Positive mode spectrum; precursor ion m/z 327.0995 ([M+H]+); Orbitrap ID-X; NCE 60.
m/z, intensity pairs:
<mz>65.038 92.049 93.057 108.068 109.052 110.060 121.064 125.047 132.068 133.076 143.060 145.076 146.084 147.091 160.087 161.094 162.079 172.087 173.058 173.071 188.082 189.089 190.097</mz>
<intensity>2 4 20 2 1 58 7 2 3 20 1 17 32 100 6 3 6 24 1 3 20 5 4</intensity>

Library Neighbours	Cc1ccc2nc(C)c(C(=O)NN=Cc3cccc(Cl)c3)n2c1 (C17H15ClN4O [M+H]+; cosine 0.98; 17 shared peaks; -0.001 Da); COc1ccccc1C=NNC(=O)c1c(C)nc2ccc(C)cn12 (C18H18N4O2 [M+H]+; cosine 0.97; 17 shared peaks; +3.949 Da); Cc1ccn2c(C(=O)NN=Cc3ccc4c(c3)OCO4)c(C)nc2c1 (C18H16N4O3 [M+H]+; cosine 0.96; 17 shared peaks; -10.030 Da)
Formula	C17H15ClN4O
Precursor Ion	C17H16ClN4O+
Smiles	Cc1ccn2c(C(=O)NN=Cc3ccc(Cl)cc3)c(C)nc2c1
